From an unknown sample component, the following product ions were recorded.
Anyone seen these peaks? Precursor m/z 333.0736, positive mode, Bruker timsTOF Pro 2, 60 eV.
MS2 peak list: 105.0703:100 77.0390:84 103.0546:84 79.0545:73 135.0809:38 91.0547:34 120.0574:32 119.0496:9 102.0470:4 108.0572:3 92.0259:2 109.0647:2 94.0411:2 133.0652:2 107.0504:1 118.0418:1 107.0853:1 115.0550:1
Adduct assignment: [M+H]+
Molecular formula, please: C16H16N2O2S2
Any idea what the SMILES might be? COc1ccc(CCSc2nc3ccsc3c(=O)n2C)cc1
